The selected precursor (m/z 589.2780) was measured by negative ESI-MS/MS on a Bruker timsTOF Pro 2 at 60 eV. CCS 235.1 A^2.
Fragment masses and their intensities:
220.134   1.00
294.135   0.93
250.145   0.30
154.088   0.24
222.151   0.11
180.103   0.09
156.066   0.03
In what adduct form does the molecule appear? [2M-H]-. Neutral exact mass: 295.1420. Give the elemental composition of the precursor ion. C30H41N2O10-. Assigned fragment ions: 294.135 C15H20NO5-; 250.145 C14H20NO3-; 222.151 C13H20NO2-; 220.134 C13H18NO2-; 180.103 C10H14NO2-; 156.066 C7H10NO3-; 154.088 C8H12NO2-. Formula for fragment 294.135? C15H20NO5-. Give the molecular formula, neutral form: C15H21NO5. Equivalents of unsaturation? 6. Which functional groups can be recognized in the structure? carboxylic acid; amide; pyrrolidine. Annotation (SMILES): OC(=O)C12COCC1CN(C(=O)C1OCC3CCCC31)C2.
